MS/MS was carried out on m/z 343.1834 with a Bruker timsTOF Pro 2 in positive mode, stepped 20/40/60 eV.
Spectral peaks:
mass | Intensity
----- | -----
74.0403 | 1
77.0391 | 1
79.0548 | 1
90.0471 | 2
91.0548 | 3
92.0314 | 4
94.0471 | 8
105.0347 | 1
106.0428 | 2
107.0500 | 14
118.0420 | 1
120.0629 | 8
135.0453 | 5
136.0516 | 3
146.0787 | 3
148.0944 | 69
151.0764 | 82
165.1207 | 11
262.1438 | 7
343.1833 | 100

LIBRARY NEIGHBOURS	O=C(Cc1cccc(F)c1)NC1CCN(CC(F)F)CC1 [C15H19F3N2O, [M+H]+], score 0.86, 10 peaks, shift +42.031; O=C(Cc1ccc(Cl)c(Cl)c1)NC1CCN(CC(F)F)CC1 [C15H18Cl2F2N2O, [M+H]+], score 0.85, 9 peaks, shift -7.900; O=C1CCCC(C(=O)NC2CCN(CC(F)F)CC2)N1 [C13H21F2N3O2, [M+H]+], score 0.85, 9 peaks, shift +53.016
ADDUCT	[M+H]+
NEUTRAL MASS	342.1755
CANDIDATE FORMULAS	C17H24F2N2O3 (+1.8 ppm), C12H27FN4O4S (+7.1 ppm), C16H32Cl2O3 (+9.6 ppm); 44 CHNOPSFCl formulas within 10 ppm
FORMULA	C17H24F2N2O3
FRAGMENTS	165.1207 C7H15F2N2+; 148.0944 C7H12F2N+; 120.0629 C5H8F2N+
DIAGNOSTIC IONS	91.0548 = benzyl/tropylium
NAME	N-[1-(2,2-difluoroethyl)piperidin-4-yl]-2-(3,4-dimethoxyphenyl)acetamide
SMILES	N1(CC(F)F)CCC(NC(=O)Cc2ccc(OC)c(OC)c2)CC1
